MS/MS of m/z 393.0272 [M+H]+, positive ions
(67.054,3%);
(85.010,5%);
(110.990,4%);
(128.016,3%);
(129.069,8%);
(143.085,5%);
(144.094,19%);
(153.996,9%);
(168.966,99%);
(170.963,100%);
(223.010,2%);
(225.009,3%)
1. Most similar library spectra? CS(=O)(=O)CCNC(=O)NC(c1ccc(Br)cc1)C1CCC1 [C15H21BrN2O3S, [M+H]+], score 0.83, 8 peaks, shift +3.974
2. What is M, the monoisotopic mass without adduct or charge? 392.0194
3. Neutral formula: C17H17BrN2O2S
4. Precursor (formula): C17H18BrN2O2S+
5. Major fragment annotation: 168.966 C7H6Br+; 153.996 C6H4NO2S+; 144.094 C11H12+; 143.085 C11H11+; 85.010 C4H5S+
6. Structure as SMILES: O=C(N)c1csc(C(=O)NC(c2ccc(Br)cc2)C2CCC2)c1
7. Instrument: Bruker timsTOF Pro 2
8. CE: 40 eV
9. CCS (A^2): 188.9
